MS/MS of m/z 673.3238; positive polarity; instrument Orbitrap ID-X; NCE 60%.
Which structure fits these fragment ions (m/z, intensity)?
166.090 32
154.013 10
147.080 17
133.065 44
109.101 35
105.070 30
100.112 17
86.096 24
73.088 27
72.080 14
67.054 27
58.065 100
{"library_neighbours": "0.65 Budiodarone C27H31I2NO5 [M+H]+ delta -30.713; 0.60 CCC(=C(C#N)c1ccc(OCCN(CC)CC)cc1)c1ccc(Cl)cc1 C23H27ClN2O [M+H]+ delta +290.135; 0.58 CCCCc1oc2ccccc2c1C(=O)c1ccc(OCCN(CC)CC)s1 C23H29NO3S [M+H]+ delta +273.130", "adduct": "[M+H-H2O]+", "formula": "C34H50N4O9S", "fragments": "166.090 C6H16NO2S+; 67.054 C5H7+; 58.065 C3H8N+", "name": "Dalfopristin", "smiles": "CCN(CC)CCS(=O)(=O)C1CCN2C(=O)c3coc(n3)CC(=O)CC(O)C=C(C)C=CCNC(=O)C=CC(C)C(C(C)C)OC(=O)C12"}
